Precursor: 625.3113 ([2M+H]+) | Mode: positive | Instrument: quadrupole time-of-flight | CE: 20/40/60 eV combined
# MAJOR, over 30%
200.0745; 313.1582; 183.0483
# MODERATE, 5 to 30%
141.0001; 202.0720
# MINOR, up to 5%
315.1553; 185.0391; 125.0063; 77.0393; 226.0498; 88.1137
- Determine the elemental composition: C15H24N2O3S
- Determine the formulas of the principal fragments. 313.1582 C15H25N2O3S+; 200.0745 C9H14NO2S+; 183.0483 C9H11O2S+; 141.0001 C6H5O2S+
- Functional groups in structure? sulfone; urea; benzene ring
- Compound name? 1-[3-(benzenesulfonyl)propyl]-3-(3-methylbutan-2-yl)urea
- Structure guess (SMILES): CC(C)C(C)NC(=O)NCCCS(=O)(=O)c1ccccc1
